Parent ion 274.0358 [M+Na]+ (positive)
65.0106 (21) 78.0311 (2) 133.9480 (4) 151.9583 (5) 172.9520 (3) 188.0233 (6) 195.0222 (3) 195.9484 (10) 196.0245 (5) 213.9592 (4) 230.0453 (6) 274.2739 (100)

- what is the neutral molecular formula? C11H10ClN3O2
- What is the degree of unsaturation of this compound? 8
- Which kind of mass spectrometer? Orbitrap ID-X
- Energy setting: NCE 20%
